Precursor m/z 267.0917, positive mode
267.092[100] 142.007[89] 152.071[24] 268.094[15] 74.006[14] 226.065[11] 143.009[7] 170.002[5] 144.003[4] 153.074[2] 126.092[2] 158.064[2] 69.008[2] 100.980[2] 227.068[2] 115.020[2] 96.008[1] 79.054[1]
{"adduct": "[M+H]+", "formula": "C11H14N4O2S", "fragments": "152.071 C8H10NO2+, 142.007 C4H4N3OS+", "rdbe": "7", "smiles": "Cc1nsc(NC(=O)c2cc(C(C)(C)C)on2)n1", "instrument": "Bruker timsTOF Pro 2", "collision_energy": "stepped 20/40/60 eV", "ccs": "163.4"}
